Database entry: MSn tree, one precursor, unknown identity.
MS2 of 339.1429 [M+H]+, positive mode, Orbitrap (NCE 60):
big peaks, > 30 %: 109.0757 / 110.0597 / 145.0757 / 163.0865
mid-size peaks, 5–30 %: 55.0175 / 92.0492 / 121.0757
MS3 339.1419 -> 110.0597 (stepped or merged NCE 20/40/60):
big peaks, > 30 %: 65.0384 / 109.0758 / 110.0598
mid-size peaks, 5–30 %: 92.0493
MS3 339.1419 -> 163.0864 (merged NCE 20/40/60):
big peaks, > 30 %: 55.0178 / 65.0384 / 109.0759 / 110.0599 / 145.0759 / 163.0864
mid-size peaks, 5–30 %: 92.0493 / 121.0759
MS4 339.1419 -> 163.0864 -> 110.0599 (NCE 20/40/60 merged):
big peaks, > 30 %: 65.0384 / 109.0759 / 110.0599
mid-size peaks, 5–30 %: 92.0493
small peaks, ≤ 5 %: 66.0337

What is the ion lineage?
C16H18F3N4O+ -(C7H7F3N2)-> C9H11N2O+ -(C3H3N)-> C6H8NO+
{"formula": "C16H17F3N4O", "smiles": "C(CC(=O)Nc1cc(C)ccn1)n1nc(C(F)(F)F)cc1C1CC1"}
